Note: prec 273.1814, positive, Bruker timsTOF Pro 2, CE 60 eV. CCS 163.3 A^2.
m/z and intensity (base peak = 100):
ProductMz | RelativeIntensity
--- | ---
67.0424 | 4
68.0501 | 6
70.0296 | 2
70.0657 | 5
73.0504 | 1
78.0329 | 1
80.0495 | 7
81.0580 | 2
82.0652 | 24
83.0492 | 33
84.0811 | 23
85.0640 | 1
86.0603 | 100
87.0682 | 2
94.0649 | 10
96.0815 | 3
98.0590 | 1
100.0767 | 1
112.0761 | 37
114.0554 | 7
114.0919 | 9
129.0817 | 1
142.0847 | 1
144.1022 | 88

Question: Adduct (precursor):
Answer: [M+H]+
Question: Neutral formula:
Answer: C13H24N2O4
Question: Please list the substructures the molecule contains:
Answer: amide, alcohol, methoxy, tertiary amine, morpholine, pyrrolidine
Question: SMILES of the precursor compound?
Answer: COC1CC(CO)N(CCC(=O)N2CCOCC2)C1
